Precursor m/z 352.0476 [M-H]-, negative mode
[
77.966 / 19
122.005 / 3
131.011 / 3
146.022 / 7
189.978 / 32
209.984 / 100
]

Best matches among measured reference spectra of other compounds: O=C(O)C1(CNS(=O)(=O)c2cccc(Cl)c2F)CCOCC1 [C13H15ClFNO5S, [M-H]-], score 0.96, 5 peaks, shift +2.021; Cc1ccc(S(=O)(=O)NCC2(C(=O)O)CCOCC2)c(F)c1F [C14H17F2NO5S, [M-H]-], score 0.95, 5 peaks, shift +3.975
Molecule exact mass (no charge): 353.0545
Which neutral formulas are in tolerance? C11H9ClFN9O2 (-0.8 ppm), C13H14F3NO5S (+1.1 ppm), C8H18ClF2N5O2S2 (-2.8 ppm), C10H16ClN5O5S (-3.4 ppm), C17H14F3NS2 (+8.2 ppm); 119 CHNOPSFCl formulas within 10 ppm
What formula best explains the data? C13H14F3NO5S
Major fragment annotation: 209.984 C6H3F3NO2S-; 189.978 C6H2F2NO2S-; 77.966 NO2S-
Enter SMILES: O=C(O)C1(CNS(=O)(=O)c2cc(F)c(F)cc2F)CCOCC1
What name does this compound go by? 4-[(2,4,5-trifluorobenzenesulfonamido)methyl]oxane-4-carboxylic acid
Instrument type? Bruker timsTOF Pro 2
Collision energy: 40 eV
Collision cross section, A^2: 169.3
